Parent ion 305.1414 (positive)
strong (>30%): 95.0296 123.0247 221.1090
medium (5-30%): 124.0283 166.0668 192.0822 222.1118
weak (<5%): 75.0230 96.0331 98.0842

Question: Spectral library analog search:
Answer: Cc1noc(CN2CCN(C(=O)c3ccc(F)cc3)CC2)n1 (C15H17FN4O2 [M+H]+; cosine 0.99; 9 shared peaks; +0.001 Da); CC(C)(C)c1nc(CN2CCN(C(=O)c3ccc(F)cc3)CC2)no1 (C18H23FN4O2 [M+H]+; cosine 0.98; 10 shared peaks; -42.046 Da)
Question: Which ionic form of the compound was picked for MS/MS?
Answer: [M+H]+
Question: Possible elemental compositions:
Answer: C15H17FN4O2 (+1.9 ppm), C10H20N6O3S (+7.8 ppm), C9H22ClFN4O4 (+9.1 ppm), C12H21FN4O2S (-9.2 ppm); 34 CHNOPSFCl formulas within 10 ppm
Question: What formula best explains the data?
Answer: C15H17FN4O2
Question: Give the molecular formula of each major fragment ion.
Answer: 221.1090 C12H14FN2O+; 123.0247 C7H4FO+; 95.0296 C6H4F+
Question: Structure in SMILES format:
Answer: Cc1noc(CN2CCN(C(=O)c3cccc(F)c3)CC2)n1
Question: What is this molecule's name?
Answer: 1-(3-fluorobenzoyl)-4-[(3-methyl-1,2,4-oxadiazol-5-yl)methyl]piperazine
Question: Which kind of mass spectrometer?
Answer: Bruker timsTOF Pro 2
Question: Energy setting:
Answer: stepped 20/40/60 eV
Question: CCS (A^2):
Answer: 175.9
